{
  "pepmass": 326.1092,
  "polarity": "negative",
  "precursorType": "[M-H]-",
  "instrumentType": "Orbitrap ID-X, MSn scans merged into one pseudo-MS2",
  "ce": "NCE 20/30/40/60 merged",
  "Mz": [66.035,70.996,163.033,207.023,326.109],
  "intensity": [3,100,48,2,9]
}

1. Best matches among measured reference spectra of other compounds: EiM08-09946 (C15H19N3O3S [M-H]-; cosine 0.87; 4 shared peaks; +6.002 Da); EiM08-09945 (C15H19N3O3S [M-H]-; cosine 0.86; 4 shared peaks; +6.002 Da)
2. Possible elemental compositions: C7H17F4N5O5 (-0.3 ppm), C21H14FN3 (-2.1 ppm), C8H19ClFN9S (+2.5 ppm), C12H25NO5S2 (-2.9 ppm), C16H17N5OS (+3.3 ppm); 24 CHNOPSFCl formulas within 5 ppm
3. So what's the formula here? C16H17N5OS
4. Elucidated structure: Cc1nc(-n2cccc2)sc1C(=O)NC1CCn2nccc2C1
